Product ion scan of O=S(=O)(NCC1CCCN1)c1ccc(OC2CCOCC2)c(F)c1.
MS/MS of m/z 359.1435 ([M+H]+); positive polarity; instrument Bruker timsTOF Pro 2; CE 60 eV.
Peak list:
m/z 70.067 (I=8) <C4H8N+>; m/z 82.066 (I=10) <C5H8N+>; m/z 83.030 (I=22) <C5H4F+>; m/z 84.082 (I=100) <C5H10N+>; m/z 107.014 (I=2); m/z 111.025 (I=37) <C6H4FO+>; m/z 127.020 (I=13); m/z 139.031 (I=11); m/z 174.986 (I=13) <C6H4FO3S+>
Ion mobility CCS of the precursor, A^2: 193.6
